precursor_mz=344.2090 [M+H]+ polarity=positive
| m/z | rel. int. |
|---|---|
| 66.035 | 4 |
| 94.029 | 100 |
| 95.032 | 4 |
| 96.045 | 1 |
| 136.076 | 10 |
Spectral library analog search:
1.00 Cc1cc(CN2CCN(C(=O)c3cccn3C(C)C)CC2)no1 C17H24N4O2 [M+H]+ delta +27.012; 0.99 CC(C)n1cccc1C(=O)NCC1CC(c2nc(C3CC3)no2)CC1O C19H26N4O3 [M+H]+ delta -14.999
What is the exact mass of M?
343.2008
Neutral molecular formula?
C18H25N5O2
PRECURSOR_FORMULA:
C18H26N5O2+
Annotate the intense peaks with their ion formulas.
136.076 C8H10NO+; 94.029 C5H4NO+; 66.035 C4H4N+
Write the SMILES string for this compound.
CNC(=O)C1CN(C(=O)c2cccn2C(C)C)CC1c1cnn(C)c1
Instrument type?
Bruker timsTOF Pro 2
Which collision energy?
60 eV
Collision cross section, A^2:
186.3
